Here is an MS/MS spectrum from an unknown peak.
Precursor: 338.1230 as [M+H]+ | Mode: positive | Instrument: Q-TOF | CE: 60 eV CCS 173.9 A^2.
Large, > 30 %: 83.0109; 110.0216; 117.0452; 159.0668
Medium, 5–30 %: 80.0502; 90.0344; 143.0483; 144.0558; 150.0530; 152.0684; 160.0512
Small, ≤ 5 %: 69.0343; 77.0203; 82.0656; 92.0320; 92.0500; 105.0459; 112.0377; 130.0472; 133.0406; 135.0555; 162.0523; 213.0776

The [M+H]+ assignment implies a neutral mass of 338.1230 - 1.0073 = 337.1157 Da.
Mass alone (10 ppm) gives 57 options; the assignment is C15H14F3N5O, error +2.0 ppm, RDBE 10.
My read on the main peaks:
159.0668 C8H7N4+, loss of C7H8F3NO
152.0684 C6H9F3N+, loss of C9H6N4O
117.0452 C7H5N2+, loss of C8H10F3N3O
110.0216 C3H3F3N+, loss of C12H12N4O
83.0109 C2H2F3+, loss of C13H13N5O
Substructure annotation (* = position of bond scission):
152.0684 *C1CCN(CC(F)(F)F)C1
117.0452 *c1nccc2[nH]ccc12
83.0109 *CC(F)(F)F
Our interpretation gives 3-{1H-pyrrolo[3,2-c]pyridin-4-yl}-5-[1-(2,2,2-trifluoroethyl)pyrrolidin-3-yl]-1,2,4-oxadiazole (C15H14F3N5O): FC(F)(F)CN1CCC(c2nc(-c3nccc4[nH]ccc34)no2)C1
